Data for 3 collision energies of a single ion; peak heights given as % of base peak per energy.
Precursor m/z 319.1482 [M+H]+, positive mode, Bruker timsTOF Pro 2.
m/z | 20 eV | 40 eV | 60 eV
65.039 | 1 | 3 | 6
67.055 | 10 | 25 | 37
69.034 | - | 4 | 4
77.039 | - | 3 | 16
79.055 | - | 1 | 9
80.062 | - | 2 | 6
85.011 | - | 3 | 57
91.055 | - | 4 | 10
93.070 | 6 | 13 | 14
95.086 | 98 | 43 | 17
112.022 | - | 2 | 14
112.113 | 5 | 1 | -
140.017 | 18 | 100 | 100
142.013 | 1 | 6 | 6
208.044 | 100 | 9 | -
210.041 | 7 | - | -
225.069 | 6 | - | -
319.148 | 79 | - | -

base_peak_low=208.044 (C10H10NO2S+); base_peak_high=140.017 (C6H6NOS+)
Major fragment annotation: 208.044 C10H10NO2S+, 140.017 C6H6NOS+, 112.022 C5H6NS+, 95.086 C7H11+, 93.070 C7H9+, 77.039 C6H5+, 67.055 C5H7+
What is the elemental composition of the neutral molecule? C17H22N2O2S
Translate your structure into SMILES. Cc1cc(NC(=O)C2CC2)sc1C(=O)NC(C1CC1)C1CC1
